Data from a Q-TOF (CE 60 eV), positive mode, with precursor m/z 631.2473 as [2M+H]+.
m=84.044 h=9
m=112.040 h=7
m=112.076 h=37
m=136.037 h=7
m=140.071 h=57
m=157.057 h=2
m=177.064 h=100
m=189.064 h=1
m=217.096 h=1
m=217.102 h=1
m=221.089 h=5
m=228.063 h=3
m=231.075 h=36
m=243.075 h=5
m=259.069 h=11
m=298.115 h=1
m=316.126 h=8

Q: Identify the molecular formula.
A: C14H16F3N3O2
Q: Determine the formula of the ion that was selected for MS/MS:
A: C28H33F6N6O4+
Q: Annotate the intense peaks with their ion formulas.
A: 177.064 C7H8F3N2+, 140.071 C7H10NO2+, 112.076 C6H10NO+
Q: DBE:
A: 7
Q: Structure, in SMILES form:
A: n1ccccc1N(CC(F)(F)F)C(=O)C1CC(=O)N(CC)C1
